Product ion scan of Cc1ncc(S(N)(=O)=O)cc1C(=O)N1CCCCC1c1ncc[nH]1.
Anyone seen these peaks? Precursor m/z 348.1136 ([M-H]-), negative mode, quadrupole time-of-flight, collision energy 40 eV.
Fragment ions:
  171.0237|100 C6H7N2O2S-
  79.9817|26 H2NO2S-
  214.0289|13 C7H8N3O3S-
  107.0611|12 C6H7N2-
  176.0829|12 C9H10N3O-
  348.1132|11 C15H18N5O3S-
  107.0378|7
  108.0439|5 C6H6NO-
  155.0034|3
Ion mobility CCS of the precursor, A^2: 175.3
